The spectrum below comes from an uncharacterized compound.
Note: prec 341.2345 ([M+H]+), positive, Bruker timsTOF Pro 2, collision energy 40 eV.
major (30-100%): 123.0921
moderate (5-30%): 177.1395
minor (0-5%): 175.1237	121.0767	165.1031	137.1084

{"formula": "C20H28N4O", "smiles": "Cc1nn(C)c(C)c1CCC(=O)Nc1ccccc1N1CCCCC1"}
